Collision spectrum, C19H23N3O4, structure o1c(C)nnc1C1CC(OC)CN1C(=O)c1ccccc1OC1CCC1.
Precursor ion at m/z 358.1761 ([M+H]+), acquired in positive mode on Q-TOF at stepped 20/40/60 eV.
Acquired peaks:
mz,intensity,formula
91.055,13,C7H7+
100.077,48,C5H10NO+
121.029,100,C7H5O2+
139.087,51,C7H11N2O+
147.081,26,C10H11O+
175.076,93,C11H11O2+
184.109,14,C8H14N3O2+
358.177,36,C19H24N3O4+
